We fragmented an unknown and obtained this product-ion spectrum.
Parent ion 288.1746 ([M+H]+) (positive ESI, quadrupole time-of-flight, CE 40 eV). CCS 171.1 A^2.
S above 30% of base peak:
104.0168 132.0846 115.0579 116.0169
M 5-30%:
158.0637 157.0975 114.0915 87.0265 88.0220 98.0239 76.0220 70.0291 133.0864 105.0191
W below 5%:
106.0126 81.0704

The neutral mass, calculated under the [M+H]+ assumption, is 288.1746 - 1.0073 = 287.1673 Da.
10 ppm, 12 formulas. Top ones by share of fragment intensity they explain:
C13H25N3O2S +2.0 ppm, 96%
C15H26ClNO2 +7.4 ppm, 11%
C14H26NO3P +8.0 ppm, 12%
C13H22FN3O3 +9.8 ppm, 18%
Annotation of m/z 104.0168 as C3H6NOS+ requires C13H25N3O2S; C13H22FN3O3 cannot supply it.
Fragment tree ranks C13H25N3O2S first (+2.0 ppm, RDBE 3).
Assign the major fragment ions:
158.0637 C7H12NOS+, loss of C6H14N2O
157.0975 C7H13N2O2+, loss of C6H13NS
132.0846 C6H14NS+, loss of C7H12N2O2
116.0169 C4H6NOS+, loss of C9H20N2O
115.0579 C6H11S+, loss of C7H15N3O2
114.0915 C6H12NO+, loss of C7H14N2OS
104.0168 C3H6NOS+, loss of C10H20N2O
Product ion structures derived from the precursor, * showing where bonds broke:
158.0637 *C(=O)N1CCSCCC1C
157.0975 *C(=O)NCCC(=O)NCCC
132.0846 *N1CCSCCC1C
115.0579 *CCSCCC(*)C
The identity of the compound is N(CCC)C(=O)CCNC(=O)N1CCSCCC1C, formula C13H25N3O2S.
